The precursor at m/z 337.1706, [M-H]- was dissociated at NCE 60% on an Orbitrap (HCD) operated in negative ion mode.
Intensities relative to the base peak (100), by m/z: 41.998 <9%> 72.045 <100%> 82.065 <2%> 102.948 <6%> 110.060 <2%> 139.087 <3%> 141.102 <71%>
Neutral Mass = 338.1776
Formula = C16H26N4O2S
Diagnostic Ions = 41.998 = cyanate
Smiles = CNC(=O)C1CCCN(C(=O)Nc2sc(C)nc2CC(C)C)C1
